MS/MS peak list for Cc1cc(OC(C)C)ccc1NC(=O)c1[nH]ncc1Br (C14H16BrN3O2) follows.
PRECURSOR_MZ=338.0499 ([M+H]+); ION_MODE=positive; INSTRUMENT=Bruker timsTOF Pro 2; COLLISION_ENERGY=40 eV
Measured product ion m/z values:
123.068 ... 10% = C7H9NO+ / 124.076 ... 9% = C7H10NO+ / 166.124 ... 4% = C10H16NO+ / 172.935 ... 100% = C4H2BrN2O+ / 199.075 ... 3%
